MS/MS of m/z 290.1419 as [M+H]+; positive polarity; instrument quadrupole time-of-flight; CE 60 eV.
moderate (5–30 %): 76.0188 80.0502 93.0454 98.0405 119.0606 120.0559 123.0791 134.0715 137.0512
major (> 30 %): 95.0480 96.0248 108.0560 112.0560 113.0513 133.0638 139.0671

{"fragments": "139.0671 C7H8FN2+; 119.0606 C7H7N2+; 113.0513 C5H6FN2+; 108.0560 C5H6N3+; 96.0248 C5H3FN+", "formula": "C14H16FN5O", "rdbe": "9", "groups": "alcohol; aniline nitrogen; pyridine; piperazine; pyrimidine; aryl fluoride", "smiles": "OCc1ccnc(N2CCN(c3ncccc3F)CC2)n1", "name": "{2-[4-(3-fluoropyridin-2-yl)piperazin-1-yl]pyrimidin-4-yl}methanol"}
